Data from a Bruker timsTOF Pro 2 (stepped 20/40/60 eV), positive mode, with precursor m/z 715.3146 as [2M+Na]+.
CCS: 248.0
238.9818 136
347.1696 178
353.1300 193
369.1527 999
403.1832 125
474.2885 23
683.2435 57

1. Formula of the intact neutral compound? C17H22N4O4
2. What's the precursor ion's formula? C34H44N8NaO8+
3. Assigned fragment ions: 369.1527 C17H22N4NaO4+
4. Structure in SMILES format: Cc1cc(CCC(=O)N2CC(C)OC(c3nc(C4CC4)no3)C2)no1
